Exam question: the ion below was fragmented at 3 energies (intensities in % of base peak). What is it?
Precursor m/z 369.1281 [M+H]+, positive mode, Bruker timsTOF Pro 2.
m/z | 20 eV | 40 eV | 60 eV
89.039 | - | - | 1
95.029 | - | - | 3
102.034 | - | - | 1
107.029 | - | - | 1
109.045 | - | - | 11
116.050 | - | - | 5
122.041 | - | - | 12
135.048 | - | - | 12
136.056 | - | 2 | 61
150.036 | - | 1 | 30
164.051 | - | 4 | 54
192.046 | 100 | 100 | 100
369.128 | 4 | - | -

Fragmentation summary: 192.046 C10H7FNO2+; 164.051 C9H7FNO+; 150.036 C8H5FNO+; 136.056 C8H7FN+; 122.041 C7H5FN+; 109.045 C7H6F+. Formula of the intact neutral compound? C17H21FN2O4S. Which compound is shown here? N-cyclopropyl-7-fluoro-N-(1-methanesulfonylpropan-2-yl)-2-oxo-1,2,3,4-tetrahydroquinoline-6-carboxamide. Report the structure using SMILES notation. S(C)(=O)(=O)CC(C)N(C(=O)c1cc2c(cc1F)NC(=O)CC2)C1CC1.
